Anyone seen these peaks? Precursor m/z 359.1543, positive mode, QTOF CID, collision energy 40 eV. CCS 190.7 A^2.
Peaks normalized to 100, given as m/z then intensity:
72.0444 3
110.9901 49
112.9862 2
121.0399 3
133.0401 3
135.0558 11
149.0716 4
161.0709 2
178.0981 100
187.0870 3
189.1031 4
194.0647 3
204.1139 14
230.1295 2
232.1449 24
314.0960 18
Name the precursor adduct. [M+H]+. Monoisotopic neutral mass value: 358.1463. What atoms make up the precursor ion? C18H23N4O2S+. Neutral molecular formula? C18H22N4O2S. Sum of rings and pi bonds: 10. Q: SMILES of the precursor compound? CN(C)C(=O)c1ccc(N2CCC(NC(=O)c3cccs3)CC2)nc1.
